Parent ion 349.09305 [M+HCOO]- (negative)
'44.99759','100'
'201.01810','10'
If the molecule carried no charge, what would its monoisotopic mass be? 304.0947. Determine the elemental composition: C16H16O6. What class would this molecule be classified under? Coumarins and derivatives. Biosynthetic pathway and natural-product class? Shikimates and Phenylpropanoids > Coumarins > Furocoumarins. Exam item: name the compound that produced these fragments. Oxypeucedanin. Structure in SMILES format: CC(C)(O)C(O)COc1c2ccoc2cc2oc(=O)ccc12. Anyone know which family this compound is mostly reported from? Apiaceae. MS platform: Orbitrap ID-X. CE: 60% (normalized).
